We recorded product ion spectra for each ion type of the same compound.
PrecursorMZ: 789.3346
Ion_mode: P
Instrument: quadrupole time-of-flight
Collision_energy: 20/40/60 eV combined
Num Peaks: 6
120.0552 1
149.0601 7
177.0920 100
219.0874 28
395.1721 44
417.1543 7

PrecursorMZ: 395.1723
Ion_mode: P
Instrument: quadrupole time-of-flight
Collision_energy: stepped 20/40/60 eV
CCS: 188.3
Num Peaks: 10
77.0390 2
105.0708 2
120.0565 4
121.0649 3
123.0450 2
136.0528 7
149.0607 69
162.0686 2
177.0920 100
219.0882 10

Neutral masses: 394.1637 from 789.3346 as [2M+H]+; 394.1650 from 395.1723 as [M+H]+.
{"formula": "C21H22N4O4", "fragments": "from the [2M+H]+ precursor, 219.0874 C10H11N4O2+, 177.0920 C11H13O2+, 149.0601 C9H9O2+", "smiles": "CCC(NC(=O)CCc1nc(-c2ccccn2)no1)c1ccc2c(c1)OCCO2"}
